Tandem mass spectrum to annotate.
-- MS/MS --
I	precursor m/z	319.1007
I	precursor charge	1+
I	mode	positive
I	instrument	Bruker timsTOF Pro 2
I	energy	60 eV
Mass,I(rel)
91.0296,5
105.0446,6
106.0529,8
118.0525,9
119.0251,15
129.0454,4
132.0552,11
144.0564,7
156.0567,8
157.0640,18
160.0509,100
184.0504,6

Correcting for [M+H]+, the parent compound comes out at 319.1007 - 1.0073 = 318.0934 Da.
Considering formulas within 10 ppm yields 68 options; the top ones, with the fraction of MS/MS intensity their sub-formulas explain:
C8H12F2N10S -0.3 ppm, 100%
C10H10N10O3 -1.0 ppm, 100%
C15H12F2N4O2 +1.9 ppm, 100%
C10H13ClF2N8 +4.5 ppm, 100%
Coverage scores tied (C15H12F2N4O2, C10H10N10O3); formula set to C15H12F2N4O2 (+1.9 ppm, RDBE 11).
Identify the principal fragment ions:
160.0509 C8H6N3O+, loss of C7H7F2NO
132.0552 C7H6N3+, loss of C8H7F2NO2
118.0525 C7H6N2+, loss of C8H7F2N2O2
106.0529 C6H6N2+, loss of C9H7F2N2O2
105.0446 C6H5N2+, loss of C9H8F2N2O2
Putative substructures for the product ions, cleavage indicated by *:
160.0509 *C(=O)Nc1cccc2nccn12
132.0552 *Nc1cccc2nccn12
118.0525 *c1cccc2nccn12
The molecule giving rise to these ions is O=C(Nc1cccc2nccn12)c1oc(C2CC2)nc1C(F)F (C15H12F2N4O2).
